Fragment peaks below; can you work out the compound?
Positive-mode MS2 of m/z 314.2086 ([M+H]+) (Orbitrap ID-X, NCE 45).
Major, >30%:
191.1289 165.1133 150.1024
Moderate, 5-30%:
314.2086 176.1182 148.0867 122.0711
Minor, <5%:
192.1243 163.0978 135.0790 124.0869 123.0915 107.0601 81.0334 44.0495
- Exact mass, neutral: 313.2015
- Annotated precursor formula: C16H24N7+
- Annotate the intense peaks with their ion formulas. 191.1289 C10H15N4+; 165.1133 C8H13N4+; 150.1024 C8H12N3+
- m/z 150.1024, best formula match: C8H12N3+
- m/z 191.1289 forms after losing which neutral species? C6H9N3
- So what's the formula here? C16H23N7
- Rings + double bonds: 9
- Annotated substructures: aniline nitrogen, piperazine, pyrimidine
- Any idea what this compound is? 6-[4-(6-Ethylpyrimidin-4-yl)piperazin-1-yl]-N,N-dimethylpyridazin-3-amine
- SMILES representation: c1nc(CC)cc(N2CCN(c3ccc(N(C)C)nn3)CC2)n1
